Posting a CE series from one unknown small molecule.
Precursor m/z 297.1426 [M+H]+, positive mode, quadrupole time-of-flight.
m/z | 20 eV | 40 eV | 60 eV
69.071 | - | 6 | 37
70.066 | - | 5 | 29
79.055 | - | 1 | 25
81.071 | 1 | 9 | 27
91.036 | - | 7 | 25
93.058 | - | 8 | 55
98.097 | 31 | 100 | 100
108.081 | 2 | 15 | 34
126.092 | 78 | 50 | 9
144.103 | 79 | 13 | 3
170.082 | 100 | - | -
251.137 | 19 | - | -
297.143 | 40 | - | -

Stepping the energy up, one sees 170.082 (C8H12NO3+) lose its lead to 98.097 (C6H12N+).
{"fragments": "251.137 C11H18F3N2O+, 170.082 C8H12NO3+, 144.103 C7H14NO2+, 126.092 C7H12NO+, 108.081 C7H10N+, 98.097 C6H12N+, 91.036 C4H5F2+, 81.071 C6H9+", "formula": "C12H19F3N2O3", "smiles": "FC(F)(F)C(CC)NC(=O)N1CCC(C(=O)O)C(C)C1"}
